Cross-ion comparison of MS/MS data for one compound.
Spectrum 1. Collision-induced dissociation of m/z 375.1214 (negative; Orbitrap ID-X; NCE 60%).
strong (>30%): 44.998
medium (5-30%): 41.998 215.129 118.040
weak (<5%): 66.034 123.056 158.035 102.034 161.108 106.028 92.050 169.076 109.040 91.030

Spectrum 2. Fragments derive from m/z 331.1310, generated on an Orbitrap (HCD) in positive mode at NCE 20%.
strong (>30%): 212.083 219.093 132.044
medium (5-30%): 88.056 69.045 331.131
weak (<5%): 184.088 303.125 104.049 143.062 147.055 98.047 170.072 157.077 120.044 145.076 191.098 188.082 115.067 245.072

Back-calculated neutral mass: 330.1232 from 375.1214 as [M+HCOO]-; 330.1237 from 331.1310 as [M+H]+.
Give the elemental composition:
C15H15FN6O2
Key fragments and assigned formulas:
from the [M+HCOO]- precursor, 158.035 C8H4N3O-, 123.056 C6H7N2O-, 118.040 C6H4N3-, 66.034 C4H4N-, 41.998 CNO-
Any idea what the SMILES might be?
c1ccc2nnn(CC(=O)N3CC(F)CC3c3nc(C)no3)c2c1
